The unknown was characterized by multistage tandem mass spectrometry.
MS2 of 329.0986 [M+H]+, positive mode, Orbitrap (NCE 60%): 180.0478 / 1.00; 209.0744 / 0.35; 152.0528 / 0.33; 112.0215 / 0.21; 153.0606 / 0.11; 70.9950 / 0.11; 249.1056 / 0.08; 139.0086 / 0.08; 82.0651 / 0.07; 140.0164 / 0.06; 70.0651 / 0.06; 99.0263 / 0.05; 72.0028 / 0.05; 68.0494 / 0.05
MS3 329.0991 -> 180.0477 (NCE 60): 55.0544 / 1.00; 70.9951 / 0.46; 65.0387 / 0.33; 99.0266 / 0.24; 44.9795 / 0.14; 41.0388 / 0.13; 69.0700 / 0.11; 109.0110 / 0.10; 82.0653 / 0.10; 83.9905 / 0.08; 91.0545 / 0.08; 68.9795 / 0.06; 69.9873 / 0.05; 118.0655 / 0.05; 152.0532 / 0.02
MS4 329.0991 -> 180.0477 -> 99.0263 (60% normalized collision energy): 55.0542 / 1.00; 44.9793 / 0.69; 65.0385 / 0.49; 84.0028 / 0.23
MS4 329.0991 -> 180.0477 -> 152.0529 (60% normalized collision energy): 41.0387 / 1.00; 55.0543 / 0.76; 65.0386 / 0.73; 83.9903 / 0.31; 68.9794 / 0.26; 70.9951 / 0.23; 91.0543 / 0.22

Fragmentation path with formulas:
C14H21N2O3S2+ -(C5H11NO2S)-> C9H10NOS+ -(C4H3NO)-> C5H7S+
C14H21N2O3S2+ -(C5H11NO2S)-> C9H10NOS+ -(CO)-> C8H10NS+
formula	C14H20N2O3S2
name	2-(cyclopropylmethyl)-5-(3-methanesulfonylpyrrolidine-1-carbonyl)-4-methyl-1,3-thiazole
smiles	Cc1nc(CC2CC2)sc1C(=O)N1CCC(S(C)(=O)=O)C1
